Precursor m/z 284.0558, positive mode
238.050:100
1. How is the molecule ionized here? [M+H]+
2. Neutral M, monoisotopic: 283.0479
3. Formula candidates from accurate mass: C5H13ClF3N5OS (+1.3 ppm), C15H9NO5 (+1.6 ppm), C9H15Cl2N3O3 (-1.8 ppm), C13H11F2NO2S (+2.4 ppm); 19 CHNOPSFCl formulas within 5 ppm
4. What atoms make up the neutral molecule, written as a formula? C13H11F2NO2S
5. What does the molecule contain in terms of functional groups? carboxylic acid; benzene ring; thiazole; aryl fluoride
6. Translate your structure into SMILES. CC(C)(C(=O)O)c1csc(-c2cc(F)ccc2F)n1
7. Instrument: Orbitrap ID-X
8. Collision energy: 30% (normalized)
